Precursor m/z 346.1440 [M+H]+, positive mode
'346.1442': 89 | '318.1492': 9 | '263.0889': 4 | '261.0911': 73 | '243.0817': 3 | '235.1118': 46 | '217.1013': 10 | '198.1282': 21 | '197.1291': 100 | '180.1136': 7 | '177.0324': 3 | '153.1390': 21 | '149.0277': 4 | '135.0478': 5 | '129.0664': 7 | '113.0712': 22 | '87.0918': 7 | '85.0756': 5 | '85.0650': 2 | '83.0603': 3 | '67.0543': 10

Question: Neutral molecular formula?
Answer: C14H23N3O5S
Question: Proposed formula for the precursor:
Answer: C14H24N3O5S+
Question: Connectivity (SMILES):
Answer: O=C(NC1CC1)C(=O)N1CCN(S(=O)(=O)CC2CCCO2)CC1
Question: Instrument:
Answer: Bruker timsTOF Pro 2
Question: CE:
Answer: 20 eV
Question: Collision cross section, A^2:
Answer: 176.8
